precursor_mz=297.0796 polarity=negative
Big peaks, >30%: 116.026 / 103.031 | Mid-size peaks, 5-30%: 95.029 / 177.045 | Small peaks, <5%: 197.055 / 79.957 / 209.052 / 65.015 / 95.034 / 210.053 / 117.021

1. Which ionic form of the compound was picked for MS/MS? [M-H]-
2. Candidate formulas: C7H13ClF2N8O (0.0 ppm), C15H11FN4O2 (+0.9 ppm), C17H15ClN2O (-1.4 ppm); 46 CHNOPSFCl formulas within 10 ppm
3. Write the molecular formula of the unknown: C15H11FN4O2
4. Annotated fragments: 209.052 C13H6FN2-; 95.029 C6H4F-
5. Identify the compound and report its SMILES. N#Cc1ccc(C(=O)NC(C(N)=O)c2ccc(F)cc2)nc1
6. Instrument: Bruker timsTOF Pro 2
7. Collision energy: 60 eV
8. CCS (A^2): 169.4
